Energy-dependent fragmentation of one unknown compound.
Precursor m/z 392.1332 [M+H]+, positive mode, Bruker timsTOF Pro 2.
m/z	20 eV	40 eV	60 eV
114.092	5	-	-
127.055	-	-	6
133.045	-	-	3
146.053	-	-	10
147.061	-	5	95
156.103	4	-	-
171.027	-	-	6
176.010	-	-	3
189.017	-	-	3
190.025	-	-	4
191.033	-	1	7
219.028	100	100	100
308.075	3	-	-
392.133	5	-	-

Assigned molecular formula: C20H22FNO4S
Structure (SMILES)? Cc1sc(C(=O)N(CCC(=O)O)C2CCOCC2)cc1-c1ccc(F)cc1
